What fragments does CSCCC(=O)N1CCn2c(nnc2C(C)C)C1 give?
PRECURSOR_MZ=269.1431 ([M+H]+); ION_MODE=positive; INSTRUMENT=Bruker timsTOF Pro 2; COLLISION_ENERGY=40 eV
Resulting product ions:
124.087 = 100% (C6H10N3+) | 167.130 = 65% (C8H15N4+) | 75.026 = 34% (C3H7S+) | 165.114 = 19% (C8H13N4+) | 70.065 = 11% (C4H8N+) | 112.087 = 9% (C5H10N3+) | 138.102 = 5% (C7H12N3+) | 150.103 = 5% (C8H12N3+) | 269.142 = 3% (C12H21N4OS+) | 151.099 = 3% (C7H11N4+) | 108.056 = 2% (C5H6N3+)
